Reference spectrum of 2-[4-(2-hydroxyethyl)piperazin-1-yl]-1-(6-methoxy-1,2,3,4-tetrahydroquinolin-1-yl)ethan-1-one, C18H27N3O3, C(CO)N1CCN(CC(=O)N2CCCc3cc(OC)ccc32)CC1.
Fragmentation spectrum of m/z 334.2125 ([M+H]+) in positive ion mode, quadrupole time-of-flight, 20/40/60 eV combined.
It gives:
70.0652:150 97.0763:47 98.0841:253 100.0760:349 112.0996:20 113.1073:21 128.0949:41 143.1185:999 334.2130:773
Ion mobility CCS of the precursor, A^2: 185.6
